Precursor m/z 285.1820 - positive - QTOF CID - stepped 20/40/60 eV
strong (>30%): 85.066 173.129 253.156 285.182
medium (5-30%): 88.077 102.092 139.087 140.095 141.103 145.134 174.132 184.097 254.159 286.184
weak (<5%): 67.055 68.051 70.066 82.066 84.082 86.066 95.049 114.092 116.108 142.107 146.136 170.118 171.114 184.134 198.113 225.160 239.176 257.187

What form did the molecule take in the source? [M+H]+
Which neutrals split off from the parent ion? CH4O (methanol) to 253.156
What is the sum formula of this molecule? C14H24N2O4
SMILES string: COCCN1CCCN(C(=O)C2OCCC2C)CC1=O
Q: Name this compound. 1-(2-methoxyethyl)-4-[(2S,3R)-3-methyloxolane-2-carbonyl]-1,4-diazepan-2-one
